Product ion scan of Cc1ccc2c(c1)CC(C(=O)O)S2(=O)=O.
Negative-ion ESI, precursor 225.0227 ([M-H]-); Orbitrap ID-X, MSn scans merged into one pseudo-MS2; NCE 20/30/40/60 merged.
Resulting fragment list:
63.962: 830
90.985: 31
91.055: 455
107.050: 57
117.071: 768
155.017: 842
181.032: 1000
